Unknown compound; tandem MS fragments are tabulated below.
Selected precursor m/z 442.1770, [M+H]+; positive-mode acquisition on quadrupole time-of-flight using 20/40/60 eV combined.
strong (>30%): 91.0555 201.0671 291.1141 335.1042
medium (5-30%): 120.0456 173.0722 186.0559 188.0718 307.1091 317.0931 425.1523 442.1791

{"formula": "C26H23N3O4", "smiles": "C1CC2(C(=O)Nc3cccc(OC)c3)N(Cc3ccccc3)C(=O)c3ccccc3N2C1=O"}
